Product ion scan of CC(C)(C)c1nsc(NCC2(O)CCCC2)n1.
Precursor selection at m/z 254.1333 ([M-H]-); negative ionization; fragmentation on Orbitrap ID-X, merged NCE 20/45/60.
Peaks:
data = [(41.0141, 0.218), (139.0872, 0.430), (156.0597, 0.056, "C6H10N3S-"), (254.1334, 1.000, "C12H20N3OS-")]
